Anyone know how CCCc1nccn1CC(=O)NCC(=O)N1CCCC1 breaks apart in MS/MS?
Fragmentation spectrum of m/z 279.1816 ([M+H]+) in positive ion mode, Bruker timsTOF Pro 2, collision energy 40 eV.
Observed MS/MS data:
81.0453|5 = C4H5N2+
84.0814|7 = C5H10N+
96.0685|18 = C5H8N2+
123.0923|6 = C7H11N2+
151.0872|27 = C8H11N2O+
169.0980|8 = C8H13N2O2+
180.1138|100 = C9H14N3O+
